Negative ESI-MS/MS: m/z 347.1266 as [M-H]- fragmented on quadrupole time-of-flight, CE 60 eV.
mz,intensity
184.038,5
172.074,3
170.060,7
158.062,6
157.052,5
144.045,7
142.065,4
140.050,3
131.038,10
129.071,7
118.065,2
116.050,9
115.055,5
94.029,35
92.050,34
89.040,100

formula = C18H16N6O2
smiles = O=C(NC1CCN(c2ccccc2)C1=O)c1ccc(-c2nnn[nH]2)cc1
name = N-(2-oxo-1-phenylpyrrolidin-3-yl)-4-(1H-1,2,3,4-tetrazol-5-yl)benzamide
